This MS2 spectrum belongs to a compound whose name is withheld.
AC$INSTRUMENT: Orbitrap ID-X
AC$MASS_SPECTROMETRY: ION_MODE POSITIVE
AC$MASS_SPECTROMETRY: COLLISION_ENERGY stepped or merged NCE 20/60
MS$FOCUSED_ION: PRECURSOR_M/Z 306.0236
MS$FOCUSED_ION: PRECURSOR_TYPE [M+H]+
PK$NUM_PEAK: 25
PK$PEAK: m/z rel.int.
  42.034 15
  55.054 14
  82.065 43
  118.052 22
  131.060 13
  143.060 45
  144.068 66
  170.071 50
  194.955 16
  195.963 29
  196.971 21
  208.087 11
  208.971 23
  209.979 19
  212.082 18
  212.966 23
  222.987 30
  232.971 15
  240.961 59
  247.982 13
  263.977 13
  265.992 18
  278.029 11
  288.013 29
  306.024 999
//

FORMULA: C13H12BrN3O
SMILES: O=C1c2c(Br)c3ncccc3n2CCN1C1CC1
